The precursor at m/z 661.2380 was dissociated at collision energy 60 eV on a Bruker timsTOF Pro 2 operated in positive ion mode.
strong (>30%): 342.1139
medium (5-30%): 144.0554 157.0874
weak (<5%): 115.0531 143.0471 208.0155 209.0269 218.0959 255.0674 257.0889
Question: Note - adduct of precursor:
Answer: [2M+Na]+
Question: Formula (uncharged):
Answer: C17H21NO3S
Question: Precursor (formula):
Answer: C34H42N2NaO6S2+
Question: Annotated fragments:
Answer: 342.1139 C17H21NNaO3S+, 144.0554 C8H9NaO+
Question: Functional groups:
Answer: methoxy, aniline nitrogen, sulfonamide, benzene ring
Question: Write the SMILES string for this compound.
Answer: CCc1cccc(C)c1NS(=O)(=O)c1cc(C)ccc1OC
Question: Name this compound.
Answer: N-(2-ethyl-6-methylphenyl)-2-methoxy-5-methylbenzene-1-sulfonamide
